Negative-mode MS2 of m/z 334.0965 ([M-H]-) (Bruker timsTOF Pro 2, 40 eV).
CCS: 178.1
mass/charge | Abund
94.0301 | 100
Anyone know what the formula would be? C16H18ClN3O3. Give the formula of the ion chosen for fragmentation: C16H17ClN3O3-. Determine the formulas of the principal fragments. 94.0301 C5H4NO-. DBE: 9. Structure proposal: c1(C(=O)N2CC(OC)CC2COc2cccnc2)cc(Cl)c[nH]1.
